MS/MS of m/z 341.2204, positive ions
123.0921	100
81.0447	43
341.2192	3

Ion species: [M+H]+. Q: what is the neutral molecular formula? C17H24N8. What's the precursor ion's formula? C17H25N8+. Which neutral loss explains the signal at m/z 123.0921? C10H14N6. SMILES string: CCCn1cc(CN2CCN(c3cncc4nc(C)nn34)CC2)cn1. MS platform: Bruker timsTOF Pro 2. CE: stepped 20/40/60 eV. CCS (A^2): 184.5.
